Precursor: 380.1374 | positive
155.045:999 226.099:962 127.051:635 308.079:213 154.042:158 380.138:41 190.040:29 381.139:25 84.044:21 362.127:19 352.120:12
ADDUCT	[M+H]+
FORMULA	C18H22ClN3O4
FRAGMENTS	308.079 C14H15ClN3O3+; 226.099 C12H17ClNO+; 155.045 C6H7N2O3+; 154.042 C8H9ClN+; 127.051 C5H7N2O2+
SMILES	CC1(C)COC(c2cccc(Cl)c2)CN1C(=O)CN1CCC(=O)NC1=O
INSTRUMENT	Bruker timsTOF Pro 2
COLLISION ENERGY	20 eV
CCS	267.1
